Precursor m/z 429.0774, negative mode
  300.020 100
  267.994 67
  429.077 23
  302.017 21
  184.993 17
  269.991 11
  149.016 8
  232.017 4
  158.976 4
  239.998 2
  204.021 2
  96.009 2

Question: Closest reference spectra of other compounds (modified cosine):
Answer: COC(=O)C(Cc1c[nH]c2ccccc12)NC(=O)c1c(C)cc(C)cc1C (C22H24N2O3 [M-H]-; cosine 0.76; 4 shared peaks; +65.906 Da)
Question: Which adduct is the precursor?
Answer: [M-H]-
Question: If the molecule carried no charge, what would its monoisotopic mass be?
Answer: 430.0851
Question: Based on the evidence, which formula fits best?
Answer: C22H20Cl2N2O3
Question: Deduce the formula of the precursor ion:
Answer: C22H19Cl2N2O3-
Question: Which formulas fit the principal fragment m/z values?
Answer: 300.020 C13H12Cl2NO3-; 267.994 C12H8Cl2NO2-; 232.017 C12H7ClNO2-; 184.993 C9H7Cl2-; 149.016 C9H6Cl-
Question: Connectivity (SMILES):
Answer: COC(=O)C(Cc1c[nH]c2ccccc12)NC(=O)C1CC1c1ccc(Cl)cc1Cl
Question: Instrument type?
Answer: Bruker timsTOF Pro 2
Question: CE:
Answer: 20/40/60 eV combined
Question: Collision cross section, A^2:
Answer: 198.1
